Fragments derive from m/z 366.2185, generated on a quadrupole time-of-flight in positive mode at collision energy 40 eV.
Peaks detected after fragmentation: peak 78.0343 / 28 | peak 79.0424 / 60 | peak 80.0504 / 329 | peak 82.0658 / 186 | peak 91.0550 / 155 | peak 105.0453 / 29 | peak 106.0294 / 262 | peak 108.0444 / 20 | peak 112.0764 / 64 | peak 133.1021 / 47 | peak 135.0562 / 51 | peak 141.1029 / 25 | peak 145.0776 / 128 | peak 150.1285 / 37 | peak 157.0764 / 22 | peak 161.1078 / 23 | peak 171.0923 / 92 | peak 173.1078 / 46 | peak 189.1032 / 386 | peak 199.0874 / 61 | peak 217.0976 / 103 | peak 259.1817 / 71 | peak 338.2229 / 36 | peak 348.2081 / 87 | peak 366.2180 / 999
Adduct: [M+H]+
Precursor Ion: C22H28N3O2+
Fragments: 189.1032 C11H13N2O+; 106.0294 C6H4NO+; 91.0550 C7H7+; 82.0658 C5H8N+; 80.0504 C5H6N+
Diagnostic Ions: 91.0550 = benzyl/tropylium
Formula: C22H27N3O2
Smiles: CCC(CNC(=O)C1CCN(C(=O)c2ccncc2)CC1)c1ccccc1
